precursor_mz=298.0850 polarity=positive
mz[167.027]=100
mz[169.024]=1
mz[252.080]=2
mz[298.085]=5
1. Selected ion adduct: [M+H]+
2. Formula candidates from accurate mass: C7H15F4N3O3S (+2.4 ppm), C14H16ClNO4 (+3.2 ppm), C7H10F3N7O3 (-6.7 ppm); 46 CHNOPSFCl formulas within 10 ppm
3. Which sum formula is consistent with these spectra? C14H16ClNO4
4. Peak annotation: 167.027 C9H8ClO+
5. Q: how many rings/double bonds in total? 7
6. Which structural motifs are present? carboxylic acid; amide; benzene ring; morpholine; aryl chloride
7. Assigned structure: C(=O)(c1cc(C)c(C)cc1Cl)N1CCOC(C(=O)O)C1
8. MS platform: Bruker timsTOF Pro 2
9. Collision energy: 20 eV
10. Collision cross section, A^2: 163.4
